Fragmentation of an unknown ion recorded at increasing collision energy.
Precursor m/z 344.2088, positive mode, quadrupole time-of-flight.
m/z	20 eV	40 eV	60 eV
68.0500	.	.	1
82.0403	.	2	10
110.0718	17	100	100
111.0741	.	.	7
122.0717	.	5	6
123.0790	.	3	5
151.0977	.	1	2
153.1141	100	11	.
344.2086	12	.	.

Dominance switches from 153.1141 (C7H13N4+) to 110.0718 (C5H8N3+) across the collision energy range.
What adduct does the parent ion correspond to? [M+H]+
Major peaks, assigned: 153.1141 C7H13N4+; 110.0718 C5H8N3+; 82.0403 C3H4N3+
Which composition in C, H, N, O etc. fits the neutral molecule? C18H25N5O2
Predicted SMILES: Cc1cccc(C)c1OCCNC(=O)N(C)Cc1nnc2n1CCC2
